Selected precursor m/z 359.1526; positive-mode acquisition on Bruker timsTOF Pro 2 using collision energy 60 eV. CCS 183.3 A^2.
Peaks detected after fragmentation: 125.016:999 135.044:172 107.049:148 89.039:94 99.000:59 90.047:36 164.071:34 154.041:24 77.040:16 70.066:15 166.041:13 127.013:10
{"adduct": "[M+H]+", "neutral_mass": "358.1448", "precursor_ion": "C20H24ClN2O2+", "fragments": "164.071 C9H10NO2+; 135.044 C8H7O2+; 125.016 C7H6Cl+; 107.049 C7H7O+; 90.047 C7H6+; 89.039 C7H5+", "diagnostic_ions": "125.016 = chlorobenzyl", "formula": "C20H23ClN2O2", "rdbe": "10", "groups": "carboxylic acid; tertiary amine; benzene ring; aryl chloride", "name": "4-({4-[(4-chlorophenyl)methyl]-1,4-diazepan-1-yl}methyl)benzoic acid", "smiles": "O=C(O)c1ccc(CN2CCCN(Cc3ccc(Cl)cc3)CC2)cc1"}
